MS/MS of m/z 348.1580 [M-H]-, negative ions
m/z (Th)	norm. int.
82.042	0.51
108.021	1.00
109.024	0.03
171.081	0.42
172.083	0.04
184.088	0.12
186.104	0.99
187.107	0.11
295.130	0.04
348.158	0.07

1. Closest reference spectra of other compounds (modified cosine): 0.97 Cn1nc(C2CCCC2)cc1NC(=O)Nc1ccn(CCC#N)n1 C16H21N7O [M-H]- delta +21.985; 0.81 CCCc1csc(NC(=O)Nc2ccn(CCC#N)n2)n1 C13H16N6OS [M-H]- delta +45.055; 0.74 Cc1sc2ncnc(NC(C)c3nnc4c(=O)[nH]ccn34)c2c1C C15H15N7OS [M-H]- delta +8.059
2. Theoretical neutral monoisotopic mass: 349.1651
3. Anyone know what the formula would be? C18H19N7O
4. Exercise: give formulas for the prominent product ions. 186.104 C11H12N3-, 108.021 C4H2N3O-, 82.042 C3H4N3-
5. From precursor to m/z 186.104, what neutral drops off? C7H6N4O
6. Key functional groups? nitrile, urea, benzene ring, pyrazole
7. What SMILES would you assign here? c1(-c2ccccc2C)cc(NC(=O)Nc2ccn(CCC#N)n2)n(C)n1
8. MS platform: Bruker timsTOF Pro 2
9. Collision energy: 20/40/60 eV combined
10. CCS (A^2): 198.4
